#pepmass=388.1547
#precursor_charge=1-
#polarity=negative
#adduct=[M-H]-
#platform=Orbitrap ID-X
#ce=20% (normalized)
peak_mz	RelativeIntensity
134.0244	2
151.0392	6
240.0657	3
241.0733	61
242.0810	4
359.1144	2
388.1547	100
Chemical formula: C24H23NO4. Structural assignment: O(c1cccc(NC(=O)c2cccc(OC)c2)c1)C(CC)C(=O)c1ccccc1. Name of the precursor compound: N-[3-(1-benzoylpropoxy)phenyl]-3-methoxybenzamide.
